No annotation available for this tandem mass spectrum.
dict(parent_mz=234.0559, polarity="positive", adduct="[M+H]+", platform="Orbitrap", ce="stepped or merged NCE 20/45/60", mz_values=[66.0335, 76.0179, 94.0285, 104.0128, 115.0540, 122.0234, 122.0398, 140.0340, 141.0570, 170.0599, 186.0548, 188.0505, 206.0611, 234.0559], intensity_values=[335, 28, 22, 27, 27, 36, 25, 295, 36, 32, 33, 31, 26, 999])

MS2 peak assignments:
188.0505 C11H7FNO+, 186.0548 C11H8NO2+, 170.0599 C11H8NO+, 141.0570 C10H7N+, 140.0340 C6H6NO3+, 122.0234 C6H4NO2+, 66.0335 C4H4N+
Neutral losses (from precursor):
CH2O2 (formic acid (or H2O + CO)) to 188.0505
Molecular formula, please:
C12H8FNO3
Functional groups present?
carboxylic acid, benzene ring, pyridine, aryl fluoride
Proposed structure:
c1c(C(=O)O)ccnc1Oc1ccccc1F
